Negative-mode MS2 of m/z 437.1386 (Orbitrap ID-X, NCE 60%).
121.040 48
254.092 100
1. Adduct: [M+Cl]-
2. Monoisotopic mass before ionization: 402.1692
3. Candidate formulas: C23H22N4O3 (0.0 ppm), C14H28ClFN4O6 (+2.6 ppm), C20H23FN4O4 (-2.8 ppm); 62 CHNOPSFCl formulas within 5 ppm
4. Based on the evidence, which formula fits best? C23H22N4O3
5. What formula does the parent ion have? C23H22ClN4O3-
6. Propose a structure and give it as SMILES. CC(NC(=O)c1cn(C)c2c(=O)n(Cc3ccccc3)c(=O)[nH]c12)c1ccccc1
